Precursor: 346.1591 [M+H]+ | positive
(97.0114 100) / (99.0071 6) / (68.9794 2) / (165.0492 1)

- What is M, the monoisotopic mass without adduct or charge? 345.1511
- Candidate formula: C18H23N3O2S
- What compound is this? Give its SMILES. Cn1ccc(C(=O)NCC2CCCN(Cc3cccs3)C2)cc1=O
- MS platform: Bruker timsTOF Pro 2
- Energy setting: 60 eV
- CCS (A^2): 182.3
